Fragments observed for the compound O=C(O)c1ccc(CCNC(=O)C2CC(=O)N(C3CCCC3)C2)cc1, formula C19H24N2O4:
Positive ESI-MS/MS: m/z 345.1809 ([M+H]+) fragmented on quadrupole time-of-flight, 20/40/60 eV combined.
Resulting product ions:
77.039 = 6 / 96.081 = 10 / 98.097 = 9 / 103.055 = 22 / 105.070 = 3 / 131.050 = 65 / 259.108 = 8 / 327.171 = 100 / 345.182 = 5
